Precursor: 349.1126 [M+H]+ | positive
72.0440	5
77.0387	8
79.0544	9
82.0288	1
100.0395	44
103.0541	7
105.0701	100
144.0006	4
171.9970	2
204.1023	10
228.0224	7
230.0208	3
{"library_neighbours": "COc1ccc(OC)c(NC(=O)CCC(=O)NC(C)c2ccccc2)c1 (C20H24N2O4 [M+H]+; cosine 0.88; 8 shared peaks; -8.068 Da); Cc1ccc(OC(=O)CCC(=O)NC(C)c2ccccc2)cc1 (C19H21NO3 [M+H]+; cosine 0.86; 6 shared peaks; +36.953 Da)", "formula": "C18H18ClFN2O2", "diagnostic_ions": "77.0387 = phenyl", "rdbe": "10", "name": "N-(3-chloro-2-fluorophenyl)-N'-(1-phenylethyl)butanediamide", "smiles": "CC(NC(=O)CCC(=O)Nc1cccc(Cl)c1F)c1ccccc1", "instrument": "Bruker timsTOF Pro 2", "collision_energy": "20/40/60 eV combined", "ccs": "189.0"}
